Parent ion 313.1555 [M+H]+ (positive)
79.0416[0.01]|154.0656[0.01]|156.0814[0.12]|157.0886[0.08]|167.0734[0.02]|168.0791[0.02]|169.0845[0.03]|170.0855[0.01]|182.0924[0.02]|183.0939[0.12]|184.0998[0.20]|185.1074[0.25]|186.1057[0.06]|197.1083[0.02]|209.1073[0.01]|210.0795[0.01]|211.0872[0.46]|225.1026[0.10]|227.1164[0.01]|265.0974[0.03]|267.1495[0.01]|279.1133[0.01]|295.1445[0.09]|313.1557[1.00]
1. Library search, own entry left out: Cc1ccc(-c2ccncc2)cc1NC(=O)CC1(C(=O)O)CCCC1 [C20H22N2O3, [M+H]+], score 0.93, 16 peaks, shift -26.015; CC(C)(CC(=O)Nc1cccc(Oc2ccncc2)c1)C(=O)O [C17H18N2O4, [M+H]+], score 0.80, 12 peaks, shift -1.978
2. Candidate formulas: C18H20N2O3 (+2.7 ppm), C9H25N6O2PS (-4.8 ppm), C14H24F3O2P (+5.2 ppm), C12H25ClN2O5 (+9.7 ppm), C15H21F5O (-9.7 ppm); 36 CHNOPSFCl formulas within 10 ppm
3. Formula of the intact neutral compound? C18H20N2O3
4. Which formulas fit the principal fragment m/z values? 211.0872 C13H11N2O+; 185.1074 C12H13N2+; 184.0998 C12H12N2+
5. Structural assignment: Cc1ccc(-c2ccncc2)cc1NC(=O)CC(C)(C)C(=O)O
6. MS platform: Bruker timsTOF Pro 2
7. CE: stepped 20/40/60 eV
8. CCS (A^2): 182.5
